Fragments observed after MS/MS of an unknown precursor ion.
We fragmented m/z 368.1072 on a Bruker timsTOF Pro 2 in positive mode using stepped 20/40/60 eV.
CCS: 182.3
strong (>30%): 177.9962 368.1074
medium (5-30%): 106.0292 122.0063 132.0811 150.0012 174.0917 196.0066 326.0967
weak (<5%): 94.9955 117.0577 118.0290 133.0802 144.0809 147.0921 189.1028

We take [M+H]+, so the intact neutral weighs 368.1072 - 1.0073 = 367.0999 Da.
Only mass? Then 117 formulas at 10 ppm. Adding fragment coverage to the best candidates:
C10H19FN7O3PS +2.0 ppm, 99%
C13H16F3N3O6 +2.2 ppm, 96%
C19H17N3O3S +2.3 ppm, 99%
Parsimony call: C19H17N3O3S (+2.3 ppm, RDBE 13) beats C10H19FN7O3PS, which covers the fragments equally but needs more heteroatom kinds.
Consistent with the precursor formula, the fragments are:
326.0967 C17H16N3O2S+, loss of ketene (C2H2O)
177.9962 C8H4NO2S+, loss of C11H14N2O
150.0012 C7H4NOS+, loss of C12H14N2O2
132.0811 C9H10N+, loss of C10H8N2O3S
122.0063 C6H4NS+, loss of C13H14N2O3
Substructure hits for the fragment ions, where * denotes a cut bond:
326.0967 *Nc1cccc2c1CCN(C(=O)c1csc(-c3ccoc3)n1)C2
177.9962 *C(=O)c1csc(-c2ccoc2)n1
150.0012 *c1csc(-c2ccoc2)n1
132.0811 *c1cccc2c1CCN(*)C2
With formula C19H17N3O3S, the structure that explains the spectrum is c1ccc(NC(C)=O)c2c1CN(C(=O)c1csc(-c3ccoc3)n1)CC2.
